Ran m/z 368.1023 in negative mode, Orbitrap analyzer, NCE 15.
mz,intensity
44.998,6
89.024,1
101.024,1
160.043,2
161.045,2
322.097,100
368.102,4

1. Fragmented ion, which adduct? [M+HCOO]-
2. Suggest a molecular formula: C12H21NO7S
3. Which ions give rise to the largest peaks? 322.097 C12H20NO7S-; 44.998 CHO2-
4. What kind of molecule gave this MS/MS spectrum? Lipids and lipid-like molecules / Fatty Acyls
5. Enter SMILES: CSC=CC(=O)NCCOC1OC(CO)C(O)C(O)C1O
6. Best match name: Entadamide-a-beta-d-glucopyranoside
7. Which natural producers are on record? Entada rheedei, Entada phaseoloides
